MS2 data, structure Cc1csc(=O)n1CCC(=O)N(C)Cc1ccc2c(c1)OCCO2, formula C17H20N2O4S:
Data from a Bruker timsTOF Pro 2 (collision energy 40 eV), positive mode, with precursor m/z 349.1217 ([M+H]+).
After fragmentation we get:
       MZ Rel. Int.       ion
-----------------------------
  77.0390        23     C6H5+
 121.0653        59    C8H9O+
 123.0447        47   C7H7O2+
 149.0604       999   C9H9O2+
 174.0682        45 C11H10O2+
 207.0480        48
 264.0691       133
